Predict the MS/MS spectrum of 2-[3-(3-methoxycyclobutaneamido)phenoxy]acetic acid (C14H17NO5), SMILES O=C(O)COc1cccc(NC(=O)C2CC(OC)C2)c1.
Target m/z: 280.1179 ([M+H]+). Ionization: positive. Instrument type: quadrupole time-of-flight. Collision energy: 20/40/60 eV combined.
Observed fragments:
strong (>30%): 148.0402 [C8H6NO2+] 202.0868 [C12H12NO2+] 206.0457 [C10H8NO4+] 248.0928 [C13H14NO4+]
medium (5-30%): 113.0603 [C6H9O2+] 120.0450 [C7H6NO+] 174.0554 [C10H8NO2+] 280.1185 [C14H18NO5+]
Collision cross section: 166.6
